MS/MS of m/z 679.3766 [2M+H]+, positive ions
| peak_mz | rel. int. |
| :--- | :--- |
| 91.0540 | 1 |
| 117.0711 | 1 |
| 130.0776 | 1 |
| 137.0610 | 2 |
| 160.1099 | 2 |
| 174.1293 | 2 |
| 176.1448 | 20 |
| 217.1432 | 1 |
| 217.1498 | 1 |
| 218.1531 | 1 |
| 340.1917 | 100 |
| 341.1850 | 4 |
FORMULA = C21H25NO3
SMILES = COc1ccc(OCC(=O)N2CCC(Cc3ccccc3)CC2)cc1
NAME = 1-(4-benzylpiperidin-1-yl)-2-(4-methoxyphenoxy)ethan-1-one
INSTRUMENT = Bruker timsTOF Pro 2
COLLISION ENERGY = stepped 20/40/60 eV
CCS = 271.0
